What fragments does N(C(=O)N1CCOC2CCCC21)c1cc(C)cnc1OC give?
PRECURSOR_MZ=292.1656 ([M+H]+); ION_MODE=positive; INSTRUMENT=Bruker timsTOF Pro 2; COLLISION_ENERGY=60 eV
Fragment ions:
> 30 % at m/z 150.043 [C7H6N2O2+].
5–30 % at m/z 78.034 [C5H4N+] 79.042 [C5H5N+] 94.054 [C5H6N2+] 105.046 [C6H5N2+] 106.053 [C6H6N2+] 121.040 [C6H5N2O+] 122.048 [C6H6N2O+] 133.040 [C7H5N2O+] 165.067 [C8H9N2O2+].
≤ 5 % at m/z 80.050 [C5H6N+] 149.035 [C7H5N2O2+].
CCS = 173.9
